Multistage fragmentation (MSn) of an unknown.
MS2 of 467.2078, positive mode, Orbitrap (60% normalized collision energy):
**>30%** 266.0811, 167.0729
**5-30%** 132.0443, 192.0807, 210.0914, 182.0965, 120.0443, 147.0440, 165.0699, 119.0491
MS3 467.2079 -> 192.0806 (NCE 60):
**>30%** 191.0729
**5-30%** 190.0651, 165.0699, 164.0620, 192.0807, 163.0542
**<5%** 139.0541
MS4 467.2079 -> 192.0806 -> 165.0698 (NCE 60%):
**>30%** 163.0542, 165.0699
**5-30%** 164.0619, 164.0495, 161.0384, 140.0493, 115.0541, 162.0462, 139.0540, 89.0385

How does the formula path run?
C28H27N4O3+ -(C14H17N3O3)-> C14H10N+ -(CHN)-> C13H9+
{"adduct": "[M+H]+", "formula": "C28H26N4O3", "smiles": "O=C(Nc1cccc(C(=O)N2CCC(c3c[nH]c4ncccc34)CC2)c1)C1Cc2ccccc2O1"}
